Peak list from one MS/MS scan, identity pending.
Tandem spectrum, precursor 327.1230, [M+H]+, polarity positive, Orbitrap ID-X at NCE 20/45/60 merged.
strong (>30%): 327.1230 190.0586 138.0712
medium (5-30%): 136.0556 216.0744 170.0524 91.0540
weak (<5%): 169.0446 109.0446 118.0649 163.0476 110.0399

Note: [M+H]+ assumed; M = 327.1230 - 1.0073 = 326.1157 Da.
28 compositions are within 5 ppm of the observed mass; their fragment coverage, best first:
C15H14F4N4 +0.8 ppm, 100%
C13H11FN10 +1.5 ppm, 100%
C10H12F2N10O -2.0 ppm, 100%
Fragment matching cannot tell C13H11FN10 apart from C15H14F4N4; the correct formula is C15H14F4N4 (+0.8 ppm, RDBE 9).
Observed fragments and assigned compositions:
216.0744 C9H9F3N3+, loss of C6H6FN
190.0586 C7H7F3N3+, loss of C8H8FN
170.0524 C7H6F2N3+, loss of C8H9F2N
138.0712 C8H9FN+, loss of C7H6F3N3
136.0556 C8H7FN+, loss of C7H8F3N3
Q: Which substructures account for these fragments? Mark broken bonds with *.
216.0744 *CCN(CC*)c1nccc(C(F)(F)F)n1
Hit: 2-[4-(4-fluorophenyl)piperazin-1-yl]-4-(trifluoromethyl)pyrimidine, C15H14F4N4, Fc1ccc(N2CCN(c3nccc(C(F)(F)F)n3)CC2)cc1
